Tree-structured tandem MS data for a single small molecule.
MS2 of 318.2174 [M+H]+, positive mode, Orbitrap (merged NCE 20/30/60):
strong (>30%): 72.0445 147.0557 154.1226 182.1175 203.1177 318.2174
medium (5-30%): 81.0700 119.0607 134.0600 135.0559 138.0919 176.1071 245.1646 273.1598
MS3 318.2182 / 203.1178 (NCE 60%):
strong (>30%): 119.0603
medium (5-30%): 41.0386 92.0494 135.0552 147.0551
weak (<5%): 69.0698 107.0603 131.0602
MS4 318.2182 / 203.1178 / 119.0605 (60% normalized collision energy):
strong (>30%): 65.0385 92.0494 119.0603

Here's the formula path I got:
C18H28N3O2+, minus C6H13NO gives C12H15N2O+, minus C5H8O gives C7H7N2+
Formula: C18H27N3O2
Putative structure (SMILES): CC(C)c1cncc(NC(=O)C2CCC(C(=O)N(C)C)CC2)c1
